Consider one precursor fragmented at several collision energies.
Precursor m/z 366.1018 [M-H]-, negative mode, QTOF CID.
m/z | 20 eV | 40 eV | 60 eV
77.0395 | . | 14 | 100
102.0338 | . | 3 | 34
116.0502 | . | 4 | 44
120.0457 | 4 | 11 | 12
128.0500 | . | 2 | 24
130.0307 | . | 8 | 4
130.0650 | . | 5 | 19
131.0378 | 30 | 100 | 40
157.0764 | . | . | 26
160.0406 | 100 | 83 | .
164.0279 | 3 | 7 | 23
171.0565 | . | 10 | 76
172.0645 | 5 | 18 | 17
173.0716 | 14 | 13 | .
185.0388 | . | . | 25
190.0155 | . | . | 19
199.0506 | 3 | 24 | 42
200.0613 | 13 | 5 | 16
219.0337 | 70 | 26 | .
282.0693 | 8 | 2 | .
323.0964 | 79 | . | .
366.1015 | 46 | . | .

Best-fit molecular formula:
C20H18ClN3O2
Top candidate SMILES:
Cc1noc(-c2ccccc2)c1NC(=O)N1CCc2c(Cl)cccc2C1
